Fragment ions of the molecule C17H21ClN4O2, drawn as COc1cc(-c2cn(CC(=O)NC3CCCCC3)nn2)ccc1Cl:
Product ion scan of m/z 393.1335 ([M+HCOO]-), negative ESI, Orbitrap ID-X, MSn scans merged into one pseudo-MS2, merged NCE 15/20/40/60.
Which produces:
44.9978 0.39; 123.0928 0.02; 164.9987 0.22; 178.0066 0.07; 180.0223 0.27; 194.0379 0.16; 237.0437 0.03; 319.1215 0.88; 347.1279 1.00 "C17H20ClN4O2-"
